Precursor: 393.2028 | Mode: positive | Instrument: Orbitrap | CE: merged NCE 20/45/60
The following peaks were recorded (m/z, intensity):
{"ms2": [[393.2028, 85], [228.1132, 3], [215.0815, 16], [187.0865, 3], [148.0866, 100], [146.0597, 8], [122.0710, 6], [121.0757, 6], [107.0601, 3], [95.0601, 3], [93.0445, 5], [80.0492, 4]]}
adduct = [M+H]+
formula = C21H24N6O2
smiles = COc1cccc(-c2cc(C(=O)N(C)C3CN(c4ccc(C)nn4)C3)n(C)n2)c1
